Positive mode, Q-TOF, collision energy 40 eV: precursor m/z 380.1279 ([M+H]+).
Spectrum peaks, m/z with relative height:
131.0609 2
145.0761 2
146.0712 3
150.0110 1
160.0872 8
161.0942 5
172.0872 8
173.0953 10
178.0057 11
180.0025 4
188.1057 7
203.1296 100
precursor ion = C20H19ClN5O+
formula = C20H18ClN5O
smiles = CC(c1ccc(-n2cncn2)cc1)N(C)C(=O)c1cc2cc(Cl)ccc2[nH]1
name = 5-chloro-N-methyl-N-{1-[4-(1H-1,2,4-triazol-1-yl)phenyl]ethyl}-1H-indole-2-carboxamide
